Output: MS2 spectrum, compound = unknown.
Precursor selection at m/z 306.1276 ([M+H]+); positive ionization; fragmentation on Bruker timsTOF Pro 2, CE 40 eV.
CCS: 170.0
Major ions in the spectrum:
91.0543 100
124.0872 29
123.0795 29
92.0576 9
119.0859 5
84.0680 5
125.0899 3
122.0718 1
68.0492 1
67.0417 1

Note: [M+H]+ assumed; M = 306.1276 - 1.0073 = 305.1203 Da.
Taking C15H19N3O2S from the 39 candidates at 10 ppm (+1.7 ppm error, RDBE 8).
Major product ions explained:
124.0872 C6H10N3+, loss of C9H10O2S
119.0859 C9H11+, loss of C6H9N3O2S
91.0543 C7H7+, loss of C8H13N3O2S; benzyl/tropylium
The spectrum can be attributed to 3-cyclopropyl-5-[(1-phenylpropanesulfonyl)methyl]-1H-1,2,4-triazole, C15H19N3O2S, CCC(c1ccccc1)S(=O)(=O)Cc1nc(C2CC2)n[nH]1.
Isomers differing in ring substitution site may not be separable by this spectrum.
